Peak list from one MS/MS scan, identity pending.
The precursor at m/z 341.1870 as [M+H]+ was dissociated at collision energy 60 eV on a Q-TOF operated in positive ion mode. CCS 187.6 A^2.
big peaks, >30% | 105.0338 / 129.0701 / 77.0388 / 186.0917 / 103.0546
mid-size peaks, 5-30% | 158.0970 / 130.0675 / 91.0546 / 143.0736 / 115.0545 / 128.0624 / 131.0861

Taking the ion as [M+H]+, the neutral mass is 341.1870 - 1.0073 = 340.1797 Da.
41 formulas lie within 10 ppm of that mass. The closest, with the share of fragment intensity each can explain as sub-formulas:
C13H24N8OS +1.0 ppm, 94%
C20H24N2O3 +3.0 ppm, 94%
C14H25N6O2P +6.1 ppm, 94%
Coverage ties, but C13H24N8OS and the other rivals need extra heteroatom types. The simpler C20H24N2O3 is right (+3.0 ppm; RDBE 10).
Fragment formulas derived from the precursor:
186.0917 C12H12NO+, loss of C8H13NO2
158.0970 C11H12N+, loss of C9H13NO3
105.0338 C7H5O+, loss of C13H20N2O2
91.0546 C7H7+, loss of C13H18N2O3
77.0388 C6H5+, loss of C14H20N2O3; phenyl
Q: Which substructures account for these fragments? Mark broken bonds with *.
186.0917 *CCCc1ncc(-c2ccccc2)o1
77.0388 *c1ccccc1
Taken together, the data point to O=C(CCCc1ncc(-c2ccccc2)o1)N1CCOC2CCCC21 (C20H24N2O3).
